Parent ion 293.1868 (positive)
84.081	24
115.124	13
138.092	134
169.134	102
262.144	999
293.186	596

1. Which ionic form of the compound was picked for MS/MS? [M+H]+
2. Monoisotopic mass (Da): 292.1787
3. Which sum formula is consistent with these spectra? C16H24N2O3
4. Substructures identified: amide; methoxy; secondary amine; benzene ring; pyrrolidine
5. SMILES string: CNCC1CCCN1C(=O)CCOc1ccccc1OC
6. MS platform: Bruker timsTOF Pro 2
7. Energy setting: 20 eV
8. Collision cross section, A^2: 161.8
